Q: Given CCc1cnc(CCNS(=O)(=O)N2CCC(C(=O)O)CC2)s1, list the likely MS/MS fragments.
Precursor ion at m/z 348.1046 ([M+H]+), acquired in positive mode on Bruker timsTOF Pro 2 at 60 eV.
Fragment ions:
picco 84.081: 12
picco 87.027: 11
picco 99.027: 20
picco 112.022: 60
picco 112.076: 9
picco 125.030: 14
picco 126.038: 30
picco 127.046: 100
picco 130.087: 5
picco 140.054: 37
picco 155.064: 7
picco 219.026: 6
